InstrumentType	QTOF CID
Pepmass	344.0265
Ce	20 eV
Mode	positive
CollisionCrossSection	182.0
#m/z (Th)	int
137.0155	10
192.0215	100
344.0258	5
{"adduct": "[M+H]+", "formula": "C16H10ClN3O2S", "precursor_ion": "C16H11ClN3O2S+", "name": "3-{[5-(4-chlorophenyl)-1,3-oxazol-2-yl]methyl}-3H,4H-thieno[3,2-d]pyrimidin-4-one", "smiles": "O=c1c2sccc2ncn1Cc1ncc(-c2ccc(Cl)cc2)o1"}
